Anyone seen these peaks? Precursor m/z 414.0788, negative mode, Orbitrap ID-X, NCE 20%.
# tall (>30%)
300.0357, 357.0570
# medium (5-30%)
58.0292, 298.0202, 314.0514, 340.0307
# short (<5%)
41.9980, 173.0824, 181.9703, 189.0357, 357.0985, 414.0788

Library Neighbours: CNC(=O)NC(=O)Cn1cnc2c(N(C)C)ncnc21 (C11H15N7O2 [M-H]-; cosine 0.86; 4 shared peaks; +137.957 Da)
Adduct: [M-H]-
Formula: C19H18ClN5O2S
Fragments: 357.0570 C17H14ClN4OS-; 58.0292 C2H4NO-
Smiles: CNC(=O)NC(=O)CSc1nnc(Cc2ccccc2)n1-c1ccc(Cl)cc1
Name: N-({[5-benzyl-4-(4-chlorophenyl)-4H-1,2,4-triazol-3-yl]sulfanyl}acetyl)-N'-methylurea
